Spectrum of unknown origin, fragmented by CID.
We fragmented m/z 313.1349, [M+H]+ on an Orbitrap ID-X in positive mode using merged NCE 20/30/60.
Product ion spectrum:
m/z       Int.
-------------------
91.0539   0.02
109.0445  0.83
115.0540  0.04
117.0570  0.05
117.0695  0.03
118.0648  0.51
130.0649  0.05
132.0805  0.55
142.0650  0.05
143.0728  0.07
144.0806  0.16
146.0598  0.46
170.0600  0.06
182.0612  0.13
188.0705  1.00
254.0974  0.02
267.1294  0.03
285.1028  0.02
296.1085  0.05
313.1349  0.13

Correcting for [M+H]+, the parent compound comes out at 313.1349 - 1.0073 = 312.1276 Da.
Note: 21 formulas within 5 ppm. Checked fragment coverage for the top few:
C18H17FN2O2 +0.7 ppm, 99%
C8H15F3N8O2 +2.0 ppm, 88%
C15H18F2N2O3 -3.0 ppm, 95%
The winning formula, C18H17FN2O2, shows a +0.7 ppm deviation and RDBE 11.
Breaking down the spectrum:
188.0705 C11H10NO2+, loss of C7H8FN
182.0612 C9H9FNO2+, loss of C9H9N
146.0598 C9H8NO+, loss of C9H10FNO
144.0806 C10H10N+, loss of C8H8FNO2
132.0805 C9H10N+, loss of C9H8FNO2
118.0648 C8H8N+, loss of C10H10FNO2
109.0445 C7H6F+, loss of C11H12N2O2; fluorobenzyl
Suggested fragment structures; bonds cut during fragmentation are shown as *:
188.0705 *C(Cc1c[nH]c2ccccc12)C(=O)O
182.0612 *C(NCc1ccccc1F)C(=O)O
144.0806 *C(*)Cc1c[nH]c2ccccc12
132.0805 *Cc1c[nH]c2ccccc12
Identified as N-(2-fluorobenzyl)tryptophan (C18H17FN2O2); SMILES: O=C(O)C(Cc1c[nH]c2ccccc12)NCc1ccccc1F
